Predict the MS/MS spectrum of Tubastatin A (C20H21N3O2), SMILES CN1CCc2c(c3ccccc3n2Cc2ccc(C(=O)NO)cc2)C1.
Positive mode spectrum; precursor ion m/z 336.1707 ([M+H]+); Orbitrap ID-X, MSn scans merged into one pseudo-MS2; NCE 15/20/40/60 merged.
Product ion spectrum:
| m/z | rel. int. |
|---|---|
| 336.170 | 3 |
| 293.129 | 72 |
| 150.055 | 52 |
| 144.081 | 37 |
| 132.044 | 19 |
| 122.060 | 2 |
| 118.041 | 100 |
| 105.033 | 2 |
| 104.049 | 6 |
| 95.049 | 5 |
| 90.046 | 73 |
| 89.039 | 62 |
| 77.039 | 3 |
| 66.046 | 3 |
| 64.031 | 7 |
| 63.023 | 7 |
| 44.049 | 16 |
